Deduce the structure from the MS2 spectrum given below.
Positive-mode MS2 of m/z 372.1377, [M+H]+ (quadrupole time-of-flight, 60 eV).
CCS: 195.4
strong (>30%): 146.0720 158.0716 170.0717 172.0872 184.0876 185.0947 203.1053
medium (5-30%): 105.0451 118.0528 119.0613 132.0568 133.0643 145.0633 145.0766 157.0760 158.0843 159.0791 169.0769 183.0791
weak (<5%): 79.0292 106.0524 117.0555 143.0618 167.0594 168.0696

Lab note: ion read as [M+H]+, so M = 372.1377 - 1.0073 = 371.1304 Da.
Formula: C19H21N3O3S, +0.2 ppm, RDBE 11 (one of 92 candidates at 10 ppm).
Identify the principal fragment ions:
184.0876 C11H10N3+, loss of C8H12O3S
172.0872 C10H10N3+, loss of C9H12O3S
170.0717 C10H8N3+, loss of C9H14O3S
158.0843 C10H10N2+, loss of C9H12NO3S
158.0716 C9H8N3+, loss of C10H14O3S
146.0720 C8H8N3+, loss of C11H14O3S
145.0766 C9H9N2+, loss of C10H13NO3S
The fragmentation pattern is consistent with CCc1ccccc1S(=O)(=O)Nc1ccc2[nH]c(C3CCCO3)nc2c1, formula C19H21N3O3S.
